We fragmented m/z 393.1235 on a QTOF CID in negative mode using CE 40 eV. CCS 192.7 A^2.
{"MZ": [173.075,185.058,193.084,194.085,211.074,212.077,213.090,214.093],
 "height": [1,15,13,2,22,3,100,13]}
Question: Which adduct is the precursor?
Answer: [M-H]-
Question: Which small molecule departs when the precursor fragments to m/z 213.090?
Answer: C8H5FN2O2
Question: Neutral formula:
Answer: C20H18F4N2O2
Question: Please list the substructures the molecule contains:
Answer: amide; benzene ring; trifluoromethyl; aryl fluoride
Question: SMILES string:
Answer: NC(=O)c1cc(NC(=O)C2(c3cccc(C(F)(F)F)c3)CCCC2)ccc1F
Question: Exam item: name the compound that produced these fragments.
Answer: 2-fluoro-5-{1-[3-(trifluoromethyl)phenyl]cyclopentaneamido}benzamide
